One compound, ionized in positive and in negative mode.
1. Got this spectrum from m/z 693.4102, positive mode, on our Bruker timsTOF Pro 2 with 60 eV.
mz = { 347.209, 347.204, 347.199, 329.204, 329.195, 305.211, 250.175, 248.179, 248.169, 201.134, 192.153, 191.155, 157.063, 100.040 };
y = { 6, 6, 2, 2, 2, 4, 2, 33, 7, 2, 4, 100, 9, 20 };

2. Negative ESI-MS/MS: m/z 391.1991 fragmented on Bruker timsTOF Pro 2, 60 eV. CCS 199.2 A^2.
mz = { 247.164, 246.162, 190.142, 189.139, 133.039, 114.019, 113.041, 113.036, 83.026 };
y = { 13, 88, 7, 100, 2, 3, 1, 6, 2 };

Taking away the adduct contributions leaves 346.2015 from 693.4102 as [2M+H]+, 346.2009 from 391.1991 as [M+HCOO]-.
Formula	C18H26N4O3
Fragments	from the [2M+H]+ precursor, 347.209 C18H27N4O3+; 191.155 C12H19N2+; 157.063 C6H9N2O3+; 100.040 C4H6NO2+
Smiles	CC(=O)NCC(=O)NCC(=O)Nc1cccc(N2CCCCCC2)c1
Name	N-({[3-(azepan-1-yl)phenyl]carbamoyl}methyl)-2-acetamidoacetamide
